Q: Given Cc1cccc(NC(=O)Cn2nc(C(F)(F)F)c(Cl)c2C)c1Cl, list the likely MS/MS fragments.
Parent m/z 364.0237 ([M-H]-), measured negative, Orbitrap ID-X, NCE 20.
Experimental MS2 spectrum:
182.995, 0.06 C5H3ClF3N2-; 197.010, 0.23 C6H5ClF3N2-; 222.989, 0.08 C7H3ClF3N2O-; 364.025, 1.00 C14H11Cl2F3N3O-
